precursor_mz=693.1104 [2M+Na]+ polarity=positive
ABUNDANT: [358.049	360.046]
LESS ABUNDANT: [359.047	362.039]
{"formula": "C16H15Cl2N3O", "instrument": "Bruker timsTOF Pro 2", "collision_energy": "20 eV", "ccs": "243.7"}
